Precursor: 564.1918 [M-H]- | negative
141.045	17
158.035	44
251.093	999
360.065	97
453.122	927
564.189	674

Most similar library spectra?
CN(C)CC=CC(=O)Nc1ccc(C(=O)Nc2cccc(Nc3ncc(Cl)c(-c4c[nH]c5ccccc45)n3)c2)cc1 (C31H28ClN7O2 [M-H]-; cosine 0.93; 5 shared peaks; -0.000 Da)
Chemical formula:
C31H28ClN7O2
Note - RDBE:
21
Please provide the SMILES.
CN(C)CC=CC(=O)Nc1cccc(C(=O)Nc2cccc(Nc3ncc(Cl)c(-c4c[nH]c5ccccc45)n3)c2)c1
Common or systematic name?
THZ2
Instrument:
Orbitrap ID-X
Energy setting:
stepped or merged NCE 20/45/60
